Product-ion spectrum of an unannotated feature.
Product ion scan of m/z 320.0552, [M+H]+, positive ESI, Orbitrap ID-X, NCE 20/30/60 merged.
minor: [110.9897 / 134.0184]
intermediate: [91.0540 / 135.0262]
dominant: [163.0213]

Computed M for [M+H]+: 320.0552 - 1.0073 = 319.0479
Against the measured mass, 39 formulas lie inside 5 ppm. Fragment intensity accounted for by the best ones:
C16H11F2NO2S +0.2 ppm, 100%
C10H13N3O7S +1.6 ppm, 100%
C11H9N7O3S -2.6 ppm, 100%
C11H12ClF2N5S +2.9 ppm, 100%
Coverage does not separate C16H11F2NO2S from C10H13N3O7S; the formula is C16H11F2NO2S (+0.2 ppm, RDBE 11).
Interpreting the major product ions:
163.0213 C9H7OS+, loss of C7H5F2NO
135.0262 C8H7S+, loss of C8H5F2NO2
Fragment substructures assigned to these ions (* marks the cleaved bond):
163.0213 *Cc1ccc(-c2ccsc2)o1
The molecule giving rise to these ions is O=C(NCc1ccc(-c2ccsc2)o1)c1c(F)cccc1F (C16H11F2NO2S).
